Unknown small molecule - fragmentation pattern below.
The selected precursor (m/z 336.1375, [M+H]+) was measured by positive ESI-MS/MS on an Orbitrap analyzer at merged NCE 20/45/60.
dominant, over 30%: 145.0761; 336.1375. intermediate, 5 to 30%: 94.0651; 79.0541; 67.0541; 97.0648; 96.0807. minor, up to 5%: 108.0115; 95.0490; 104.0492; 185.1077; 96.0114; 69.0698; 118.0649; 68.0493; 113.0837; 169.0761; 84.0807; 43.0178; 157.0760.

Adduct [M+H]+ -> M = 336.1375 - 1.0073 = 335.1302 Da
Formula: C16H21N3O3S, -0.4 ppm, RDBE 8 (one of 31 candidates at 5 ppm).
What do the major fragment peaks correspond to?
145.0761 C9H9N2+, loss of C7H13NO3S
108.0115 C2H6NO2S+, loss of C14H16N2O
104.0492 C7H6N+, loss of C9H16N2O3S
97.0648 C6H9O+, loss of C10H13N3O2S
96.0807 C6H10N+, loss of C10H12N2O3S
95.0490 C6H7O+, loss of C10H15N3O2S
94.0651 C6H8N+, loss of C10H14N2O3S
79.0541 C6H7+, loss of C10H15N3O3S
67.0541 C5H7+, loss of C11H15N3O3S
Parts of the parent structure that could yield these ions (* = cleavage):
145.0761 *n1ccnc1-c1ccccc1
108.0115 *C(*)NS(C)(=O)=O
97.0648 *CC1CC(*)C(O)C1
95.0490 *CC1CC(*)C(O)C1
Pretty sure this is C1C(Cn2ccnc2-c2ccccc2)CC(O)C1NS(C)(=O)=O - formula checks out as C16H21N3O3S.
